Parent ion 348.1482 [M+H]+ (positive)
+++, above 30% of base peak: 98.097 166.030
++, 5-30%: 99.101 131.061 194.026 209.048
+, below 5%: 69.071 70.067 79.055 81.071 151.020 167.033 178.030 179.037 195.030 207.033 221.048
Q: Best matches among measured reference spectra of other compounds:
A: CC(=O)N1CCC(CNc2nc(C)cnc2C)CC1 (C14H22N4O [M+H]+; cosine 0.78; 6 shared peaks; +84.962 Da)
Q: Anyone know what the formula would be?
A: C18H22ClN3O2
Q: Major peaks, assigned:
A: 209.048 C10H10ClN2O+, 166.030 C11H4NO+, 98.097 C6H12N+
Q: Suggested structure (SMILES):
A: COc1ccc2ncc(Cl)c(NCC3CCN(C(C)=O)CC3)c2c1
Q: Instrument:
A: Bruker timsTOF Pro 2
Q: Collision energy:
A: 60 eV
Q: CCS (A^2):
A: 182.5
